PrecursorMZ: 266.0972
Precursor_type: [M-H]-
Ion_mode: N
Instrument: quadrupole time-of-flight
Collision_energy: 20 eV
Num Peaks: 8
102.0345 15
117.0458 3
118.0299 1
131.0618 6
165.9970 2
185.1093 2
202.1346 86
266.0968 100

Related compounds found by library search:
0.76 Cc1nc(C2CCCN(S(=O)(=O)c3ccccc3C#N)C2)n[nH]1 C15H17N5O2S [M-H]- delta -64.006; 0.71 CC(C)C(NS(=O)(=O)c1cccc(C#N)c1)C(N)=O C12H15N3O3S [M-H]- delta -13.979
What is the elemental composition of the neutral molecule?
C12H17N3O2S
What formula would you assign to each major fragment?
102.0345 C7H4N-
Suggested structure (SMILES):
CCCC(N)CNS(=O)(=O)c1ccc(C#N)cc1
